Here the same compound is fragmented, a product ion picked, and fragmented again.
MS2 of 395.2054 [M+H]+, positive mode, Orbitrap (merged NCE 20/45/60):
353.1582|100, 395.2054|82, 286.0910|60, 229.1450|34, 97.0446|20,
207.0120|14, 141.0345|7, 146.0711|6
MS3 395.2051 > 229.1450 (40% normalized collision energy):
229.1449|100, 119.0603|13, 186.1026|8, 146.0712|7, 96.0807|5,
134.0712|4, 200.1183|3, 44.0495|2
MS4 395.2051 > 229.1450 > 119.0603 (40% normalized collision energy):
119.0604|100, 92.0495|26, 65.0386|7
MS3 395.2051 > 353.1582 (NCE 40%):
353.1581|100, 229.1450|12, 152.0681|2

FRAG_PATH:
C20H26F3N4O+ -(C7H9F3O)-> C13H17N4+ -(C6H10N2)-> C7H7N2+
C20H26F3N4O+ -(C3H6)-> C17H20F3N4O+
Give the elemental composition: C20H25F3N4O. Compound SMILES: CC(C)n1c(N2CC3CN(C(=O)CCC(F)(F)F)CC3C2)nc2ccccc21.
